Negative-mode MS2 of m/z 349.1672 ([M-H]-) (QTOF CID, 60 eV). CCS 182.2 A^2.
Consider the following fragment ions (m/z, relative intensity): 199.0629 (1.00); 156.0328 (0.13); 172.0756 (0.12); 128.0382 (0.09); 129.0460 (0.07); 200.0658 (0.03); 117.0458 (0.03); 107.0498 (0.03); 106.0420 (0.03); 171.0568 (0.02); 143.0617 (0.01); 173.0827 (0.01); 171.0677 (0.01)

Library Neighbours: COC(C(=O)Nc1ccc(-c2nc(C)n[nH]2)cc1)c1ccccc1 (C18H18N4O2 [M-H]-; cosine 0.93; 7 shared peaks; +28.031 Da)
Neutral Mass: 350.1743
Formula: C20H22N4O2
Rdbe: 12
Smiles: CCCOc1cccc(CC(=O)Nc2ccc(-c3nc(C)n[nH]3)cc2)c1
